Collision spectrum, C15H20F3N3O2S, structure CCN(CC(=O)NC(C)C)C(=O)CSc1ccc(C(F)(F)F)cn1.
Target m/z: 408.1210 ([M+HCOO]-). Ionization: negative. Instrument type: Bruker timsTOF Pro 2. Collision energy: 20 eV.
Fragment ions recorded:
strong (>30%): 177.9947 192.0090 217.9889 [C8H3F3NOS-] 362.1141 [C15H19F3N3O2S-]
medium (5-30%): 189.9947
weak (<5%): 342.1083 [C15H18F2N3O2S-]
